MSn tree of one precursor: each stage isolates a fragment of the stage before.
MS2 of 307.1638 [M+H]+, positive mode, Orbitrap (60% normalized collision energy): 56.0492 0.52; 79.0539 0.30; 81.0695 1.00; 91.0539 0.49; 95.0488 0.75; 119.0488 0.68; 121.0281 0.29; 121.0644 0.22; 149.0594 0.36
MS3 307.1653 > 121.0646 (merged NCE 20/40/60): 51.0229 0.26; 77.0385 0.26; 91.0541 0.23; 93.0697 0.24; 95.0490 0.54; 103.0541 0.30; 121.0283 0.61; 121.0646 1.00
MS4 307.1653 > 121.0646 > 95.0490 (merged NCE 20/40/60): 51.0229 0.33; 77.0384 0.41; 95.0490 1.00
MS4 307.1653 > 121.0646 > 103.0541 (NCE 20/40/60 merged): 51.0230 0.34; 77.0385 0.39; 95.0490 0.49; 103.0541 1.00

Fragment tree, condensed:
C16H23N2O4+ -(C8H14N2O3)-> C8H9O+ -(C2H2)-> C6H7O+
C16H23N2O4+ -(C8H14N2O3)-> C8H9O+ -(H2O)-> C8H7+
1. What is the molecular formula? C16H22N2O4
2. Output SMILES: C1(O)CCC(NC(=O)NCC2COc3ccccc3O2)CC1
